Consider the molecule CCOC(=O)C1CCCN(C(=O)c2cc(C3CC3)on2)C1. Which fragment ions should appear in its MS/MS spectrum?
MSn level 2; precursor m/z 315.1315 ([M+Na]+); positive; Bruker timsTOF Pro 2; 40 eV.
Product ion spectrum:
67.0530 | 3 / 69.0343 | 3 / 84.0810 | 100 / 106.0614 | 5 / 112.1129 | 31 /
118.0659 | 5 / 123.0251 | 11 / 128.0707 | 70 / 133.0997 | 3 / 133.1031 | 2 /
156.1002 | 10 / 156.1037 | 4 / 184.0986 | 3 / 203.0714 | 5
Ion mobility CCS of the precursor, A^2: 175.5
